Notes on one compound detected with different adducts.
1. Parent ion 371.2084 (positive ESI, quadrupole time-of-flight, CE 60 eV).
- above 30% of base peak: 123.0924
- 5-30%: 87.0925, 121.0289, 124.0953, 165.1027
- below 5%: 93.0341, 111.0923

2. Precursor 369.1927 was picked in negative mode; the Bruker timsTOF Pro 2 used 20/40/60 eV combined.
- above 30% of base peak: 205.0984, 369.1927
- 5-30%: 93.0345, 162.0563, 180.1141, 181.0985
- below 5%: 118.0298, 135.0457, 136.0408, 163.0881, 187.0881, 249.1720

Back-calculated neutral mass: 370.2011 from 371.2084 as [M+H]+, 370.2000 from 369.1927 as [M-H]-.
Q: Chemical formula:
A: C20H26N4O3
Q: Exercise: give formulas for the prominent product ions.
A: from the [M-H]- precursor, 249.1720 C13H21N4O-; 205.0984 C11H13N2O2-; 180.1141 C9H14N3O-; 162.0563 C9H8NO2-; 93.0345 C6H5O-
Q: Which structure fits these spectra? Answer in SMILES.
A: Cc1nn(C)c(C)c1CCC(=O)N1CCN(C(=O)c2ccccc2O)CC1
